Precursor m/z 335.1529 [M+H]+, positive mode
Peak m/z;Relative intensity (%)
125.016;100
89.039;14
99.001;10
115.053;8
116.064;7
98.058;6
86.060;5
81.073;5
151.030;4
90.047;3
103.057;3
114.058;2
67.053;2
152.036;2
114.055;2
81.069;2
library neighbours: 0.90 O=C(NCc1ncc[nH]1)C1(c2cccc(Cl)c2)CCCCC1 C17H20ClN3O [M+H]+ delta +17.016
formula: C18H23ClN2O2
precursor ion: C18H24ClN2O2+
fragments: 125.016 C7H6Cl+, 116.064 C9H8+, 115.053 C9H7+, 98.058 C5H8NO+, 89.039 C7H5+
smiles: O=C1CCC(C(=O)NC2CCCC(c3cccc(Cl)c3)C2)CN1
name: N-[3-(3-chlorophenyl)cyclohexyl]-6-oxopiperidine-3-carboxamide
instrument: Bruker timsTOF Pro 2
collision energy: 60 eV
ccs: 188.0
